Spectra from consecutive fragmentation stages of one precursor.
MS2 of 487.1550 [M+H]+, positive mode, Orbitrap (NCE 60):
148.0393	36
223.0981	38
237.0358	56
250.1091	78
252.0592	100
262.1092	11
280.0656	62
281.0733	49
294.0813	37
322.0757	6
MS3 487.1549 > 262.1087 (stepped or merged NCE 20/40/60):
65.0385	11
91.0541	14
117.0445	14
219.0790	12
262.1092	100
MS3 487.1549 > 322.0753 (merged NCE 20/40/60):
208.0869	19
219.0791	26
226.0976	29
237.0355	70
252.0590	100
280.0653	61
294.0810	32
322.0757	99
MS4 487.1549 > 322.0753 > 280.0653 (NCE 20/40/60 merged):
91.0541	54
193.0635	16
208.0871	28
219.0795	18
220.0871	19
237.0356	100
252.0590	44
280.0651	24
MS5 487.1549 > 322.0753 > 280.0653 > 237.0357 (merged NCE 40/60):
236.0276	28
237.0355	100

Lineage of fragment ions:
C25H23N6O3S+ -(C9H11NO2)-> C16H12N5OS+ -(C2H2O)-> C14H10N5S+ -(CH3N2)-> C13H7N3S+
{"formula": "C25H22N6O3S", "smiles": "CCOC(=O)c1ccccc1NC(=O)CSc1nnc2c3cc(-c4ccc(C)cc4)nn3ccn12"}
